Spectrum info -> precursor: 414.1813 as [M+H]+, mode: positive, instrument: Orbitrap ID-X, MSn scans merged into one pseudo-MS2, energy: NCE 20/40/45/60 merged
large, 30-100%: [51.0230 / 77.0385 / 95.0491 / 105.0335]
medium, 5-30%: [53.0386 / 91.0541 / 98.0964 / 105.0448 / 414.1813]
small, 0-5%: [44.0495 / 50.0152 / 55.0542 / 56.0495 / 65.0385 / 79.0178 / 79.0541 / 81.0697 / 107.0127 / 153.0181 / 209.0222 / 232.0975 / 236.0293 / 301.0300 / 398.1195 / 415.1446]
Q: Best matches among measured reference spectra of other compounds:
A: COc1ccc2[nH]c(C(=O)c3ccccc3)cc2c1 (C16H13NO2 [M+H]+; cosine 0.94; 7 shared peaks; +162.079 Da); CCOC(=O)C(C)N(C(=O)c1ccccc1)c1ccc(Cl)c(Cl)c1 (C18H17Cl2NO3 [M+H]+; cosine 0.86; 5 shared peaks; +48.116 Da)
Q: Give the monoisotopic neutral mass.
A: 413.1739
Q: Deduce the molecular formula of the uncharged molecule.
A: C25H23N3O3
Q: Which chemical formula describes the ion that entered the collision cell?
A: C25H24N3O3+
Q: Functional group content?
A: ester, amide, methoxy, benzene ring, imidazole
Q: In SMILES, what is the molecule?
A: C(=O)(Nc1nc2cc(C(=O)OC)ccc2n1CCCc1ccccc1)c1ccccc1
